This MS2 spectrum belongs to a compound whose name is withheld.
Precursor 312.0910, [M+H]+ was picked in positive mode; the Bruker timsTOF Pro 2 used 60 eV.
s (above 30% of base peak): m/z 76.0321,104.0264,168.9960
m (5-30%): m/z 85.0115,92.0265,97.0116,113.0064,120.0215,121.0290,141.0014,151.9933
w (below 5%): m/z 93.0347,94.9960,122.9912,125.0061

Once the [M+H]+ adduct is accounted for, M = 312.0910 - 1.0073 = 311.0837 Da.
Candidates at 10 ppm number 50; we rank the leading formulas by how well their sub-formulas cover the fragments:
C14H17NO5S +3.1 ppm, 100%
C12H14FN5O2S -4.8 ppm, 100%
C8H18N5O4PS +6.5 ppm, 100%
Result: C14H17NO5S (+3.1 ppm, RDBE 7). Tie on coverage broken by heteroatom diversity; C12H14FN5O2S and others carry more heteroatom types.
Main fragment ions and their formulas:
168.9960 C7H5O3S+, loss of C7H13NO2
151.9933 C7H4O2S+, loss of C7H14NO3
141.0014 C6H5O2S+, loss of C8H13NO3
125.0061 C6H5OS+, loss of C8H13NO4
122.9912 C6H3OS+, loss of C8H15NO4
113.0064 C5H5OS+, loss of C9H13NO4
104.0264 C7H4O+, loss of C7H14NO4S
97.0116 C5H5S+, loss of C9H13NO5
76.0321 C6H4+, loss of C8H14NO5S
Assigned: 1-[2-(ethanesulfonyl)benzoyl]pyrrolidine-3-carboxylic acid / C14H17NO5S / CCS(=O)(=O)c1ccccc1C(=O)N1CCC(C(=O)O)C1
